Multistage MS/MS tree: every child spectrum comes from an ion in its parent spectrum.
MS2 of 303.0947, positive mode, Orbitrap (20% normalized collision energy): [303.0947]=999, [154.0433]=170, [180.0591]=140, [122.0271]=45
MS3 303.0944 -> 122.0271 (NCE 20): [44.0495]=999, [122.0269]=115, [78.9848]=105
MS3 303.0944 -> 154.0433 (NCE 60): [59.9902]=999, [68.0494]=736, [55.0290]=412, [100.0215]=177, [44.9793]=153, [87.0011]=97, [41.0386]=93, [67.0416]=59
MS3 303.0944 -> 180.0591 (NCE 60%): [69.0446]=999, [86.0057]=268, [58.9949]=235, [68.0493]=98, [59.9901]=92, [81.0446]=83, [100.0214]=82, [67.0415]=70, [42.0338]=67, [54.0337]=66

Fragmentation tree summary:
C11H19N4O2S2+ -(C8H11N3S)-> C3H8NO2S+
C11H19N4O2S2+ -(C5H11NO2S)-> C6H8N3S+
C11H19N4O2S2+ -(C3H9NO2S)-> C8H10N3S+
adduct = [M+H]+
formula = C11H18N4O2S2
smiles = s1nc(C2CC2)nc1N1CC(CN(C)S(C)(=O)=O)C1
